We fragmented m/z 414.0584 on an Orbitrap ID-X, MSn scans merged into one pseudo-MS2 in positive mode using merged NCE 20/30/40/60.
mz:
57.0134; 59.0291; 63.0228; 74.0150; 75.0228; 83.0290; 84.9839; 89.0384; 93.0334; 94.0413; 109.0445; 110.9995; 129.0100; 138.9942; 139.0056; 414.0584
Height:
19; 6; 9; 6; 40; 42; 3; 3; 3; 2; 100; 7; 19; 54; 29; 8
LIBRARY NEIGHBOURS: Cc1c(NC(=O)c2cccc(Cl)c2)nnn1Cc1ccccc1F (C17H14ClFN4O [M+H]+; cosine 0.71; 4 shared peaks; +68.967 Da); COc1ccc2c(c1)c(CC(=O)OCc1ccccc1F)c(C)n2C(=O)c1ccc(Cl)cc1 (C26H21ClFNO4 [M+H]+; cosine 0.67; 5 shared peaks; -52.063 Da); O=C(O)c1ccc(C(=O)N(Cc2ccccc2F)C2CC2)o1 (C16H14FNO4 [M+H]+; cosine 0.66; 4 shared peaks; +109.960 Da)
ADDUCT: [M+H]+
NEUTRAL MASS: 413.0513
FORMULA: C19H13ClFN5OS
PRECURSOR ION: C19H14ClFN5OS+
FRAGMENTS: 138.9942 C7H4ClO+, 109.0445 C7H6F+, 75.0228 C6H3+
GROUPS: ketone, thioether, benzene ring, pyrimidine, aryl fluoride, aryl chloride
SMILES: n1nn(Cc2ccc(F)cc2)c2ncnc(SCC(=O)c3ccc(Cl)cc3)c12
